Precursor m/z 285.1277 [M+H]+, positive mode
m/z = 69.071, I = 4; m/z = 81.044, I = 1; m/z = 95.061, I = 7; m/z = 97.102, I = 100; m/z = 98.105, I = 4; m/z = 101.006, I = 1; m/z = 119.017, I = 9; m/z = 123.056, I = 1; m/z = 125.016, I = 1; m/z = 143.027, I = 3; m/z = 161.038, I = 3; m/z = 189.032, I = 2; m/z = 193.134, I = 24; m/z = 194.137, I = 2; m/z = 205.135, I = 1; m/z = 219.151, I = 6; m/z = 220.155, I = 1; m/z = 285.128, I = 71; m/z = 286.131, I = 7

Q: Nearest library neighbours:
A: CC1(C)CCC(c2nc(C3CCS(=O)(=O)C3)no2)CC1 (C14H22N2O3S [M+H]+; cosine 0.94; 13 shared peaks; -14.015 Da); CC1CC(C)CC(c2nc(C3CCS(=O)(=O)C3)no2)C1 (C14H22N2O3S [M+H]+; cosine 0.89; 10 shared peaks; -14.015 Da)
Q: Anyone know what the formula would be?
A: C13H20N2O3S
Q: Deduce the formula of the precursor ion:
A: C13H21N2O3S+
Q: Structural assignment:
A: O=S1(=O)CCC(c2noc(C3CCCCCC3)n2)C1
Q: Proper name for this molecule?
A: 3-(5-cycloheptyl-1,2,4-oxadiazol-3-yl)-1lambda6-thiolane-1,1-dione
Q: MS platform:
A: Bruker timsTOF Pro 2
Q: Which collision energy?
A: 40 eV
Q: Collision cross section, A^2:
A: 166.2
